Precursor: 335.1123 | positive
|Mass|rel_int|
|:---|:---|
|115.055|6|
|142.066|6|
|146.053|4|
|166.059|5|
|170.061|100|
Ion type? [M+H]+. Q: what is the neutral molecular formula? C16H13F3N4O. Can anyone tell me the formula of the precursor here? C16H14F3N4O+. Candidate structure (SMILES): Cc1c(C(F)(F)F)n[nH]c1NC(=O)Cc1cnc2ccccc2c1. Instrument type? Bruker timsTOF Pro 2. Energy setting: 40 eV. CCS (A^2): 180.1.
